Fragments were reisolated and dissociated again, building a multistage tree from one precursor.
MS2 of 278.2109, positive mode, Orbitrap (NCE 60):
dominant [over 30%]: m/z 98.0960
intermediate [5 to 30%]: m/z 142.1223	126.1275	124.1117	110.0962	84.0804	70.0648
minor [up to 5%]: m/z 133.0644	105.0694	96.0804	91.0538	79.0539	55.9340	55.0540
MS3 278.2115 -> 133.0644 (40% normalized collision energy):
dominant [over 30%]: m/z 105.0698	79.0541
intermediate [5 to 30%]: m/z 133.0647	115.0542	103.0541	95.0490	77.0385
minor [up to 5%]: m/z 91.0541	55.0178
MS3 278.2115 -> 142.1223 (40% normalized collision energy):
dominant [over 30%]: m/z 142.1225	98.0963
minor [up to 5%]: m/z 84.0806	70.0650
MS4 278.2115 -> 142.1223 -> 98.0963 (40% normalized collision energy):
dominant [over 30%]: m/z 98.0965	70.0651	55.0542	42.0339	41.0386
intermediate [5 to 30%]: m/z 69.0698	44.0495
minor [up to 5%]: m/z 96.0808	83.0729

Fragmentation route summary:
C17H28NO2+ -(C8H19NO)-> C9H9O+
C17H28NO2+ -(C9H12O)-> C8H16NO+ -(C2H4O)-> C6H12N+
1. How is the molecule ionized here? [M+H]+
2. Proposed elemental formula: C17H27NO2
3. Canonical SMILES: C(Oc1ccc(CCC)cc1)C(O)CN1CCCCC1
